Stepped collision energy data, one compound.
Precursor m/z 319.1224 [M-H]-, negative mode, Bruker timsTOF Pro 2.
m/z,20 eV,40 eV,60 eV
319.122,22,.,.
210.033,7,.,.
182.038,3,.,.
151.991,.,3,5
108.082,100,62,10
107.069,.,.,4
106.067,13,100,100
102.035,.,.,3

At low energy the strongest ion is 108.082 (C7H10N-), but at high energy 106.067 (C7H8N-) outgrows it.
{"fragments": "108.082 C7H10N-; 106.067 C7H8N-", "formula": "C17H21ClN2O2", "smiles": "CCOc1ccc(CNC(=O)C2(C#N)CCCCC2)cc1Cl"}
